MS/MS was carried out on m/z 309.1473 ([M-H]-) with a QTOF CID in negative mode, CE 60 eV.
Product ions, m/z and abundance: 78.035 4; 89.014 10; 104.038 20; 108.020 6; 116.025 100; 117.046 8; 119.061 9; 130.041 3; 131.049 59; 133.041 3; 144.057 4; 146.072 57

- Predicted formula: C16H18N6O
- Which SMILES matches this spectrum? Cc1cc(C(=O)Nc2ccnn2CC2CC2)c2cnn(C)c2n1
